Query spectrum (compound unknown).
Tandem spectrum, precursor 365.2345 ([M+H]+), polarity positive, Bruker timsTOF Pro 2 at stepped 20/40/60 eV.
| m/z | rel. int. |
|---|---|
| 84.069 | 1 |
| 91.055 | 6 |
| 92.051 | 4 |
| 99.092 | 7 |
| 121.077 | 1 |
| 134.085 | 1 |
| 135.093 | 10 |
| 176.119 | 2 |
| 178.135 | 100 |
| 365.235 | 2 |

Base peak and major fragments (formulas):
178.135 C10H16N3+, 135.093 C8H11N2+, 99.092 C5H11N2+, 92.051 C6H6N+, 91.055 C7H7+
Interpret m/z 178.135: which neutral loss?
C12H13NO
List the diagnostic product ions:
91.055 = benzyl/tropylium
Top-ranked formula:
C22H28N4O
Double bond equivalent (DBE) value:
11
Translate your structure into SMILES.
O=C(NC(Cc1ccccc1)C1CC1)N1CCN(Cc2ccccn2)CC1
